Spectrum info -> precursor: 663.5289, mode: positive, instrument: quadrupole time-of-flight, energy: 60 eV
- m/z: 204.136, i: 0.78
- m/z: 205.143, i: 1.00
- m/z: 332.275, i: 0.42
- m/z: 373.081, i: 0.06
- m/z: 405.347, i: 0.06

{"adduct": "[2M+H]+", "formula": "C20H33N3O", "smiles": "Cc1c(NCC(C)(C)C)cccc1C(=O)N1CCC(CN(C)C)C1"}
